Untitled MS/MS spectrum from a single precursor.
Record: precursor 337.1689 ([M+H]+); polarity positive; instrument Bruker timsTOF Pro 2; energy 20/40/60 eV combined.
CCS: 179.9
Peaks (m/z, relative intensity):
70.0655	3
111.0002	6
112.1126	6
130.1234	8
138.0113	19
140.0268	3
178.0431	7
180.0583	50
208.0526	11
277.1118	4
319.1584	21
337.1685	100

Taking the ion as [M+H]+, the neutral mass is 337.1689 - 1.0073 = 336.1616 Da.
Elemental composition C18H25ClN2O2 (+3.5 ppm, RDBE 7), picked from 42 formulas within 10 ppm.
Subformula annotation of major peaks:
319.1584 C18H24ClN2O+, loss of water (H2O)
208.0526 C11H11ClNO+, loss of C7H15NO
180.0583 C10H11ClN+, loss of C8H15NO2
138.0113 C7H5ClN+, loss of C11H21NO2
130.1234 C7H16NO+, loss of C11H10ClNO
Pretty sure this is N1(c2ccccc2Cl)CCC(C(=O)N2CCCC2CC(C)O)C1 - formula checks out as C18H25ClN2O2.
